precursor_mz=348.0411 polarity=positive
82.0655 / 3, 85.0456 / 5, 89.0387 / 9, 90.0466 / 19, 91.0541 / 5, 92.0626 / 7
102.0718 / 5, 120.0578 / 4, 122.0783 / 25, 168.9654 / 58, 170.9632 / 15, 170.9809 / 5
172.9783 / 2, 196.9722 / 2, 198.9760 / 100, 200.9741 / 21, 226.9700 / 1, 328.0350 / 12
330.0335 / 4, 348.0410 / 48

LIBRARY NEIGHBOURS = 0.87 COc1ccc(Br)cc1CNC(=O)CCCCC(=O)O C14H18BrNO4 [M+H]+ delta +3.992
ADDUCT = [M+H]+
NEUTRAL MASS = 347.0332
FORMULA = C14H16BrF2NO2
PRECURSOR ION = C14H17BrF2NO2+
FRAGMENTS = 328.0350 C14H16BrFNO2+; 122.0783 C5H10F2N+; 90.0466 C7H6+
RDBE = 6
SMILES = COc1ccc(Br)cc1CC(=O)NCC1CC(F)(F)C1
NAME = 2-(5-bromo-2-methoxyphenyl)-N-[(3,3-difluorocyclobutyl)methyl]acetamide
INSTRUMENT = Bruker timsTOF Pro 2
COLLISION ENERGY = stepped 20/40/60 eV
CCS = 169.6
